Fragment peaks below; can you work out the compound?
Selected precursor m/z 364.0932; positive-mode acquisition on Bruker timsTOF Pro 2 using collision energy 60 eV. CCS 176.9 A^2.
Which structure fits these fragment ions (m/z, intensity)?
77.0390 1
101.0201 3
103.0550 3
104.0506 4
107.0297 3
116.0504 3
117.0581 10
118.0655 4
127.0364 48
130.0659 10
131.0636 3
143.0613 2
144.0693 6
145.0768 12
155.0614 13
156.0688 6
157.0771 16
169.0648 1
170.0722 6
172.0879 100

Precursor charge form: [M+H]+. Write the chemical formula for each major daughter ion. 127.0364 C7H5F2+. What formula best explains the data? C17H15F2N3O2S. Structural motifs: sulfonamide, benzene ring, imidazole, aryl fluoride. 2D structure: c1(F)cc(F)ccc1CS(=O)(=O)NCc1ccccc1-n1ccnc1. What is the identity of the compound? 1-(2,4-difluorophenyl)-N-{[2-(1H-imidazol-1-yl)phenyl]methyl}methanesulfonamide.
